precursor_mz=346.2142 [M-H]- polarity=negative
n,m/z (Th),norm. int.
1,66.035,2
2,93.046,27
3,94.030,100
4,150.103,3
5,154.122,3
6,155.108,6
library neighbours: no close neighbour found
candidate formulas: C19H29N3O3 (+1.7 ppm), C14H27F2N7O (-8.8 ppm), C24H29NO (-9.9 ppm); 20 CHNOPSFCl formulas within 10 ppm
formula: C19H29N3O3
smiles: CC(CNC(=O)C1CCC(C)(C)CC1)NC(=O)COc1cccnc1
name: N-[(2R)-1-[(4,4-dimethylcyclohexyl)formamido]propan-2-yl]-2-(pyridin-3-yloxy)acetamide
instrument: Bruker timsTOF Pro 2
collision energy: 60 eV
ccs: 186.4
